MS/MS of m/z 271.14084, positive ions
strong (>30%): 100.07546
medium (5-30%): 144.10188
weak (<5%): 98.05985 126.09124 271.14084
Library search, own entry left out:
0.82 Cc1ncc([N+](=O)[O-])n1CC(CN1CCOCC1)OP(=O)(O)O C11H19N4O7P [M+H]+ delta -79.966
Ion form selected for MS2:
[M+H]+
Exact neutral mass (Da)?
270.1328
What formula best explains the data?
C11H18N4O4
Identify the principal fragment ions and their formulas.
144.10188 C7H14NO2+; 100.07546 C5H10NO+; 98.05985 C5H8NO+
Instrument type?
Orbitrap ID-X
Energy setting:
NCE 30%
